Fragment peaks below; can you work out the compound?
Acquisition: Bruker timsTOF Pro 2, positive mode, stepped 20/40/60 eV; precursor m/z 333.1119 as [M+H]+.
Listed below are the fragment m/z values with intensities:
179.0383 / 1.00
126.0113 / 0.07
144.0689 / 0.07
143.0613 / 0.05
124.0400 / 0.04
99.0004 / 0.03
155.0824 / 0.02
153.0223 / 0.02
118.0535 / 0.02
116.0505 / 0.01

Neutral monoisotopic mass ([M+H]+): 333.1119 - 1.0073 = 332.1046 Da
Formula: C16H17ClN4O2, +1.9 ppm, RDBE 10 (one of 81 candidates at 10 ppm).
What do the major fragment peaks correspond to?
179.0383 C9H8ClN2+, loss of C7H10N2O2
144.0689 C9H8N2+, loss of C7H10ClN2O2
124.0400 C6H6NO2+, loss of C10H12ClN3
Solution: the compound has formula C16H17ClN4O2 and SMILES Cc1nc(C(=O)N(C)C(C)c2nc3cc(Cl)ccc3[nH]2)c(C)o1.
